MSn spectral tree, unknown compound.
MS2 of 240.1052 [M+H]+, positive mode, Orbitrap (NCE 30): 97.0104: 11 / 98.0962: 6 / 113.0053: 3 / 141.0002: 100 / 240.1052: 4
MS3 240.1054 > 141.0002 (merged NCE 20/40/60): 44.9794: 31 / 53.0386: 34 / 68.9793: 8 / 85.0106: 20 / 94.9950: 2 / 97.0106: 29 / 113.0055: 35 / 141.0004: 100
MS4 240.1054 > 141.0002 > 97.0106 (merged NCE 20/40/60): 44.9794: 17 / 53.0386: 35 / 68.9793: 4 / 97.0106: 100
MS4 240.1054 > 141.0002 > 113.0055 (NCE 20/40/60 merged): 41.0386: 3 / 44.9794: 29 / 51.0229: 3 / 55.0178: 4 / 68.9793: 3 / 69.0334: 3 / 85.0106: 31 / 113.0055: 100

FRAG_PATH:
C12H18NO2S+ -(C6H13N)-> C6H5O2S+ -(CO2)-> C5H5S+
C12H18NO2S+ -(C6H13N)-> C6H5O2S+ -(CO)-> C5H5OS+
Identify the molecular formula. C12H17NO2S. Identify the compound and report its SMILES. c1(C(=O)O)ccc(CN2CCCC(C)C2)s1.
